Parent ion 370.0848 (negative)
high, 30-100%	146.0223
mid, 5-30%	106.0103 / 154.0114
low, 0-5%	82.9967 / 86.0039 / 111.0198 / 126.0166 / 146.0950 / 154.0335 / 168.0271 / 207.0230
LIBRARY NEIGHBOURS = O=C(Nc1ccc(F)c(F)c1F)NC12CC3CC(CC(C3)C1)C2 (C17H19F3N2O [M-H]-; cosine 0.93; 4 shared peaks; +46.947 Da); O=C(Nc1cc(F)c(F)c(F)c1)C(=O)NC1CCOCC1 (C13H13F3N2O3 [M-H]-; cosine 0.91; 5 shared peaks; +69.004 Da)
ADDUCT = [M-H]-
NEUTRAL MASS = 371.0915
CANDIDATE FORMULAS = C16H16F3N3O2S (+1.5 ppm), C14H24F2NO2PS2 (-9.0 ppm), C15H18ClN3O6 (+9.9 ppm); 131 CHNOPSFCl formulas within 10 ppm
FORMULA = C16H16F3N3O2S
SMILES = c1csc(CNC(=O)CN(C)CC(=O)Nc2ccc(F)c(F)c2F)c1
NAME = 2-[methyl({[(2,3,4-trifluorophenyl)carbamoyl]methyl})amino]-N-[(thiophen-2-yl)methyl]acetamide
INSTRUMENT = Bruker timsTOF Pro 2
COLLISION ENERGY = 40 eV
CCS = 179.8
